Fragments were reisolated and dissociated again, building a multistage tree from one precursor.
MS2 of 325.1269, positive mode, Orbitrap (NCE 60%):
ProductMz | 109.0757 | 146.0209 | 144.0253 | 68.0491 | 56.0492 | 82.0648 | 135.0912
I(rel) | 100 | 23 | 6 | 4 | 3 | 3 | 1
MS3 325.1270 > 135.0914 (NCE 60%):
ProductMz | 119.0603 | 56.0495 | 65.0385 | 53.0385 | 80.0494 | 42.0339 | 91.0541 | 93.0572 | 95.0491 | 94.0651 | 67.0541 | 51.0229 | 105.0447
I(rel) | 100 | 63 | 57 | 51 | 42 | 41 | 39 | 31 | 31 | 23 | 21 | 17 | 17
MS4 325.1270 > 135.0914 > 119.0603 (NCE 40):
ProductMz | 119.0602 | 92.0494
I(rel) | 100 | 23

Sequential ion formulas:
C15H16F3N4O+ -(C7H5F3N2O)-> C8H11N2+ -(CH4)-> C7H7N2+
ADDUCT	[M+H]+
FORMULA	C15H15F3N4O
SMILES	n1cccc(C(F)(F)F)c1C(=O)N1CCCc2c(cnn2C)C1
